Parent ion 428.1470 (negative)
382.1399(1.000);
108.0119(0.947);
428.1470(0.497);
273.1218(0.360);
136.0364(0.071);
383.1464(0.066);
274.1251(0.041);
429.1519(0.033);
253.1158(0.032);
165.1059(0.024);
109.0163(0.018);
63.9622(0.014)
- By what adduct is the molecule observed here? [M+HCOO]-
- Which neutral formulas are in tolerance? C15H24F3N3O3S (-0.7 ppm), C11H26N7O4PS (-4.3 ppm), C25H21NO3 (-8.7 ppm), C14H19F2N9S (+9.3 ppm), C10H24F3N5O5S (+9.8 ppm); 100 CHNOPSFCl formulas within 10 ppm
- Give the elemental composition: C15H24F3N3O3S
- formula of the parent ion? C16H25F3N3O5S-
- Give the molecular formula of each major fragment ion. 382.1399 C15H23F3N3O3S-; 273.1218 C13H16F3N2O-; 253.1158 C13H15F2N2O-; 108.0119 C2H6NO2S-
- Which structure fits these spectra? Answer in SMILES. CN(C)S(=O)(=O)C1CN(C(=O)NCC2=CCCCC2)CC1C(F)(F)F
- MS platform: Bruker timsTOF Pro 2
- Energy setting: 20 eV
- CCS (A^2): 191.0
